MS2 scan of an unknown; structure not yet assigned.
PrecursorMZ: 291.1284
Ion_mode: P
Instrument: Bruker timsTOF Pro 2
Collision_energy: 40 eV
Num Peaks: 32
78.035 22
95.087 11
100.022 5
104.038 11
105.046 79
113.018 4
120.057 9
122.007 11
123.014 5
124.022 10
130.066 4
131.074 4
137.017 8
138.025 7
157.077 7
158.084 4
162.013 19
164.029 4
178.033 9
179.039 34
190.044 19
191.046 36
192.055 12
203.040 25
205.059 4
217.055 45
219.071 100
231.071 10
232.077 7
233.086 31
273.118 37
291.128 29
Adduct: [M+H]+
Neutral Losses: H2O (water) to 273.118
Formula: C14H18N4OS
Groups: aniline nitrogen, pyridine, morpholine
Smiles: CC1CN(c2nnc(-c3ccccn3)s2)CC(C)(C)O1
